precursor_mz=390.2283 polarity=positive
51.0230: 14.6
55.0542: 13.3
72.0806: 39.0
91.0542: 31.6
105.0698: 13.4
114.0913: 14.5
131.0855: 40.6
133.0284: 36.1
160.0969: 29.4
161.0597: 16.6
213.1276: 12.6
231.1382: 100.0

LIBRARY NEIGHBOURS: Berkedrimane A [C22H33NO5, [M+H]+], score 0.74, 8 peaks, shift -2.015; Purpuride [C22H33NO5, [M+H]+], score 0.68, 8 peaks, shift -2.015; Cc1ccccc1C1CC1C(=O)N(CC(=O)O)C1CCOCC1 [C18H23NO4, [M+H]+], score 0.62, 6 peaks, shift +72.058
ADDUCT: [M+H-H2O]+
FORMULA: C22H33NO6
FRAGMENTS: 231.1382 C15H19O2+, 161.0597 C10H9O2+, 160.0969 C7H14NO3+, 133.0284 C8H5O2+, 131.0855 C10H11+, 91.0542 C7H7+, 72.0806 C4H10N+, 51.0230 C4H3+
DIAGNOSTIC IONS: 72.0806 = valine immonium
RDBE: 7
CLASS: Organoheterocyclic compounds / Naphthofurans
NP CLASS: Terpenoids / Sesquiterpenoids
GROUPS: ester, lactone, amide, alcohol
NAME: Berkedrimane B
SMILES: CC(=O)NC(C(=O)OC1CCC(C)(C)C2CC=C3C(=O)OCC3(O)C12C)C(C)C
REPORTED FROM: Penicillium solitum
INSTRUMENT: Orbitrap ID-X, MSn scans merged into one pseudo-MS2
COLLISION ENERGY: NCE 15/20/40/60 merged
